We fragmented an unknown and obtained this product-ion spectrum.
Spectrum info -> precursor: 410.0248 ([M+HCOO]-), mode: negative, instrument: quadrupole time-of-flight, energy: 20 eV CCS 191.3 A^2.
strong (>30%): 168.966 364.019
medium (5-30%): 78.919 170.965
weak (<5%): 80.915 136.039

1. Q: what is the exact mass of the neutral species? 365.0263
2. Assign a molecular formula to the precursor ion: C17H17BrNO6-
3. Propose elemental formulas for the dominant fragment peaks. 364.019 C16H15BrNO4-; 168.966 C7H6Br-; 136.039 C7H6NO2-; 78.919 Br-
4. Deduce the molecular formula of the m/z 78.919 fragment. Br-
5. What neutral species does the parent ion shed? CH2O2 (formic acid from the adduct) to 364.019
6. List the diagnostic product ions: 78.919 = bromide
7. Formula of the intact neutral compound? C16H16BrNO4
8. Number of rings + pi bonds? 9
9. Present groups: ester; amide; methoxy; benzene ring; furan; aryl bromide
10. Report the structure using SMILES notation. C(=O)(Cc1ccc(Br)cc1)NCc1cc(C(=O)OC)c(C)o1
